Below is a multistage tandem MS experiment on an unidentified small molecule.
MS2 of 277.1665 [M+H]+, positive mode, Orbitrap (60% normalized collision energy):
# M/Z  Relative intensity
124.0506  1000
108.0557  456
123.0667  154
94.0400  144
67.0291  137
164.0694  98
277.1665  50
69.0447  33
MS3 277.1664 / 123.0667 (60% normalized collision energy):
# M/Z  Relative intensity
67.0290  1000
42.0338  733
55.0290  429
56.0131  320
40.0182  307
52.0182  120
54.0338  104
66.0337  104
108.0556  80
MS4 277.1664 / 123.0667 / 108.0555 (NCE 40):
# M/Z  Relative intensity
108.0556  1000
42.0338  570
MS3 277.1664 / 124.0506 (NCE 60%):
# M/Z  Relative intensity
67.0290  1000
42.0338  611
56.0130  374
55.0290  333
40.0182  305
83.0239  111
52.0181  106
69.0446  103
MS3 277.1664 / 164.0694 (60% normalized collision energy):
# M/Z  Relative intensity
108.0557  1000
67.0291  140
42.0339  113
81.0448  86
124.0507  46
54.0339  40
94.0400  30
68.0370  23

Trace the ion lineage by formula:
C14H21N4O2+, minus C9H14O2 gives C5H7N4+, minus HN gives C5H6N3+
C14H21N4O2+, minus C7H13O gives C7H8N4O+
Formula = C14H20N4O2
Smiles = CCC1CC(Cc2nc(-c3cncn3C)no2)CCO1
